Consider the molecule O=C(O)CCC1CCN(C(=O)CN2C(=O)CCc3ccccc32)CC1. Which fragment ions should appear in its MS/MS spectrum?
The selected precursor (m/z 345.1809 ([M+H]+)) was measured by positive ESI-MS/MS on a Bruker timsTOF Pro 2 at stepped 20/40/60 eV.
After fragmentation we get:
105.071; 20 <C8H9+> | 115.055; 53 <C9H7+> | 117.058; 144 <C8H7N+>
130.066; 27 <C9H8N+> | 132.082; 1000 <C9H10N+> | 158.119; 157 <C8H16NO2+>
160.077; 753 <C10H10NO+> | 188.072; 686 <C11H10NO2+>
